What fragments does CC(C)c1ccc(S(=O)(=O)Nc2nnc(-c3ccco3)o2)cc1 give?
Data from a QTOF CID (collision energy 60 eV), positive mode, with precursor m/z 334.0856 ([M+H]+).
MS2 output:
91.0547   100% | 77.0387   14% | 104.0626   11% | 117.0705   9% | 103.0548   8% | 115.0549   8% |
79.0543   6% | 65.0391   4%
